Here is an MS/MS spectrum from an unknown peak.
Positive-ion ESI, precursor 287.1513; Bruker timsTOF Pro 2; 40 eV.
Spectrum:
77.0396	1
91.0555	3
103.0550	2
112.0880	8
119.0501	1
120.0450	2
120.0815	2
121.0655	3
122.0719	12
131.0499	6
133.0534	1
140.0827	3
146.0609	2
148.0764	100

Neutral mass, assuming [M+H]+: 287.1513 - 1.0073 = 286.1440 Da.
Of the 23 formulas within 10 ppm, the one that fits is C15H18N4O2 (+3.7 ppm, RDBE 9).
Fragment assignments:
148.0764 C9H10NO+, loss of C6H9N3O
131.0499 C9H7O+, loss of C6H12N4O
122.0719 C6H8N3+, loss of C9H11NO2
121.0655 C8H9O+, loss of C7H10N4O
112.0880 C5H10N3+, loss of C10H9NO2
The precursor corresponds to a C15H18N4O2 species with structure Cc1cc(NC(=O)C2NCCOc3ccccc32)nn1C.
